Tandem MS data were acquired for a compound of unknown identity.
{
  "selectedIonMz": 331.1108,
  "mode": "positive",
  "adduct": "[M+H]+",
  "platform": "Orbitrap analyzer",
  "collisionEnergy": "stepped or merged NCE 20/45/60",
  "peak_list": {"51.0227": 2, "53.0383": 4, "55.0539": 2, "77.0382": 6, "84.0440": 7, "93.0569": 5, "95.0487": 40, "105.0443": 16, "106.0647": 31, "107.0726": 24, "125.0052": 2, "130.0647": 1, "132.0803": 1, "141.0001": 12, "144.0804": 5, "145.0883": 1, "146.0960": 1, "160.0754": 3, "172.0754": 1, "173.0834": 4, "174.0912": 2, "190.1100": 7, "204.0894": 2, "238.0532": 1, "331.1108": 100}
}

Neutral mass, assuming [M+H]+: 331.1108 - 1.0073 = 330.1035 Da.
Accurate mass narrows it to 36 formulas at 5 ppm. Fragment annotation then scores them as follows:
C17H18N2O3S -0.9 ppm, 100%
C12H19ClN6OS +1.7 ppm, 99%
C11H19N6O2PS +2.2 ppm, 99%
C10H15FN8O2S +3.8 ppm, 99%
C14H19FN2O4S -4.3 ppm, 100%
Candidate C17H18N2O3S preferred (-0.9 ppm, RDBE 10); candidates such as C14H19FN2O4S achieve the same coverage only with more heteroatom kinds.
Major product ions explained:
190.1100 C11H14N2O+, loss of C6H5O2S
173.0834 C11H11NO+, loss of C6H8NO2S
144.0804 C10H10N+, loss of C7H9NO3S
141.0001 C6H5O2S+, loss of C11H14N2O
107.0726 C7H9N+, loss of C10H10NO3S
106.0647 C7H8N+, loss of C10H11NO3S
93.0569 C6H7N+, loss of C11H12NO3S
84.0440 C4H6NO+, loss of C13H13NO2S
77.0382 C6H5+, loss of C11H14N2O3S; phenyl
All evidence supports C17H18N2O3S with the connectivity O=C1CC(CNS(=O)(=O)c2ccccc2)CN1c1ccccc1.
